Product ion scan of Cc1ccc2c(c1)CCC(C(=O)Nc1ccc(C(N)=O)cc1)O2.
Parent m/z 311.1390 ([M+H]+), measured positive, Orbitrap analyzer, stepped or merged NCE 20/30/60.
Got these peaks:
(55.0176 3.7)
(91.0540 16.9)
(92.0492 3.6)
(94.0649 10.7)
(95.0489 3.5)
(105.0697 3.4)
(106.0649 3.3)
(117.0697 7.8)
(119.0854 40.3)
(120.0443 30.0)
(121.0282 5.6)
(121.0647 9.6)
(129.0697 3.2)
(132.0568 3.4)
(137.0707 80.7)
(147.0803 100.0)
(148.0756 3.9)
(174.0552 3.3)
(191.0815 8.2)
(311.1397 21.1)
